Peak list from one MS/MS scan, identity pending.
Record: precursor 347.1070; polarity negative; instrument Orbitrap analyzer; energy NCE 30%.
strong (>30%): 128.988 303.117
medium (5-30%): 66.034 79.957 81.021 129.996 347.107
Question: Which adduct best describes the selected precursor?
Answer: [M-H]-
Question: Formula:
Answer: C17H20N2O4S
Question: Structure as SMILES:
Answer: c1(CN(C(C)C2CC2)S(=O)(=O)c2c[nH]c(C(=O)O)c2)ccccc1
